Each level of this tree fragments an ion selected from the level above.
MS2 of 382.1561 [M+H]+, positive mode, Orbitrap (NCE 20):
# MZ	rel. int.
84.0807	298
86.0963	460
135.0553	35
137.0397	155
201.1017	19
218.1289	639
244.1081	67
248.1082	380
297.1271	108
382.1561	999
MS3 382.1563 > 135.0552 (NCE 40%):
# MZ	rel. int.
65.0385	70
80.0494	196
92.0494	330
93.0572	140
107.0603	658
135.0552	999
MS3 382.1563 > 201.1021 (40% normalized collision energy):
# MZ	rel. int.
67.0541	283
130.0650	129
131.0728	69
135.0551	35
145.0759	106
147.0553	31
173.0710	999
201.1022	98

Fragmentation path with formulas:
C21H21FN3O3+ -(C14H14FNO2)-> C7H7N2O+
C21H21FN3O3+ -(C9H8FNO2)-> C12H13N2O+
- What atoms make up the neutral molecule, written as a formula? C21H20FN3O3
- Proposed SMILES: O=C(C1Cc2cc(F)ccc2O1)N1CCC(n2c(=O)[nH]c3ccccc32)CC1
